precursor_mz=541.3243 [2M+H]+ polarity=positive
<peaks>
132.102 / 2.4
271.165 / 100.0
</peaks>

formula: C13H22N2O4
smiles: C1(=O)CCCCC(C(=O)N(C)CCC(=O)OCC)N1
instrument: Bruker timsTOF Pro 2
collision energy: 20 eV
ccs: 236.4
